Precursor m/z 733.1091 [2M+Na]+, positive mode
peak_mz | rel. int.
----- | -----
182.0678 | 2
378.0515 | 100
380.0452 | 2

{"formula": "C15H12F3N3O2S", "precursor_ion": "C30H24F6N6NaO4S2+", "instrument": "Bruker timsTOF Pro 2", "collision_energy": "20 eV", "ccs": "259.3"}
